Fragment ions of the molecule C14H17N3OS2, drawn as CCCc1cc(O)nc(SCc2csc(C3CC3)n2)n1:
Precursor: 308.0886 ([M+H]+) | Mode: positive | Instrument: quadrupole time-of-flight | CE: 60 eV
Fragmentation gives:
68.050 13
70.995 100
94.065 3
137.031 3
138.038 17
